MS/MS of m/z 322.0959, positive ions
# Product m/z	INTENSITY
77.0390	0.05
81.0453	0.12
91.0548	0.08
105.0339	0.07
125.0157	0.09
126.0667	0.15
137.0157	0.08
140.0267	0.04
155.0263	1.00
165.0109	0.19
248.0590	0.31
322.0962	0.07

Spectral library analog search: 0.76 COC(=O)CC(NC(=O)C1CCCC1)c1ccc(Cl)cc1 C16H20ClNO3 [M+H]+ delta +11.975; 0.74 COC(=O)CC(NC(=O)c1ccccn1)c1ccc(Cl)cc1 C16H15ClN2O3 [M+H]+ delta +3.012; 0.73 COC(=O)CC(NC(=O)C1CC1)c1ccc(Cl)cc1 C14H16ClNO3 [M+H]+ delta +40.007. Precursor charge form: [M+H]+. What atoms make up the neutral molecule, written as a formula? C15H16ClN3O3. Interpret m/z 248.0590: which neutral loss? C3H6O2. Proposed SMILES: C(C(=O)OC)C(NC(=O)Cn1cccn1)c1ccccc1Cl. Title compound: methyl 3-(2-chlorophenyl)-3-[2-(1H-pyrazol-1-yl)acetamido]propanoate. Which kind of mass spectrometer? Bruker timsTOF Pro 2. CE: stepped 20/40/60 eV. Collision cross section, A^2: 171.8.
